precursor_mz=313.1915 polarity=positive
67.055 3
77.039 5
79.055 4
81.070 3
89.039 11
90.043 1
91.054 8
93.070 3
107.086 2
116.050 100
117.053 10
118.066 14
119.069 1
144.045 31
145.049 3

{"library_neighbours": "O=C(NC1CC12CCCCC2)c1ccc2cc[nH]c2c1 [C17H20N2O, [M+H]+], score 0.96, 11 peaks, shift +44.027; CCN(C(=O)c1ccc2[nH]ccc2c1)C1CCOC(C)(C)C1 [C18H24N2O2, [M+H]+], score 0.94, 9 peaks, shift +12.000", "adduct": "[M+H]+", "formula": "C19H24N2O2", "diagnostic_ions": "77.039 = phenyl", "rdbe": "9", "smiles": "O=C(NC1CCOC2(CCCCC2)C1)c1cccc2[nH]ccc12", "instrument": "Bruker timsTOF Pro 2", "collision_energy": "60 eV", "ccs": "175.9"}
